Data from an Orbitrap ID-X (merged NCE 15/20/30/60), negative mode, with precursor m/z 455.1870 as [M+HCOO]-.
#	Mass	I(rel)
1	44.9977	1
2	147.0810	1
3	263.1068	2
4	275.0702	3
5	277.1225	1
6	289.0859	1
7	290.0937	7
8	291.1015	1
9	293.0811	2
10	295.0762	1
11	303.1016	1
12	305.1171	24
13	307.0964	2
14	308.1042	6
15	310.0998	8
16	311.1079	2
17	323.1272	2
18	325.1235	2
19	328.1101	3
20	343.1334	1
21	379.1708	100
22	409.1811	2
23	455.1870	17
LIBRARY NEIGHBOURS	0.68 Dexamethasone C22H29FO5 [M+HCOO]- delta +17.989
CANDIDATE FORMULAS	C13H28ClFN10S (-0.9 ppm), C22H27N4O2P (+4.0 ppm), C22H28F2O5 (-4.1 ppm); 62 CHNOPSFCl formulas within 5 ppm
FORMULA	C22H28F2O5
FRAGMENTS	379.1708 C21H25F2O4-
SMILES	CC1CC2C3CC(F)C4=CC(=O)C=CC4(C)C3(F)C(O)CC2(C)C1(O)C(=O)CO
